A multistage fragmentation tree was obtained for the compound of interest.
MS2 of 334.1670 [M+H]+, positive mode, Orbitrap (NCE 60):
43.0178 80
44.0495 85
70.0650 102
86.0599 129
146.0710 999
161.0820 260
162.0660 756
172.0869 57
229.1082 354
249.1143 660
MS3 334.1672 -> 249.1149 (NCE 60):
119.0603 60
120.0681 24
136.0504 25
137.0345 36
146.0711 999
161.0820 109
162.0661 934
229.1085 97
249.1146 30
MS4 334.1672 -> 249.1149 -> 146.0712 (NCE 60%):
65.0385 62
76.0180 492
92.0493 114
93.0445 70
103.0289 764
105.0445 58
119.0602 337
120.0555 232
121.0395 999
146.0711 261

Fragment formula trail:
C16H21FN5O2+ -(C4H7NO)-> C12H14FN4O+ -(C4H6FNO)-> C8H8N3+
{"formula": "C16H20FN5O2", "smiles": "C1CN(c2cc(-c3noc(C(C)(C)F)n3)ccn2)CCN1C(C)=O"}
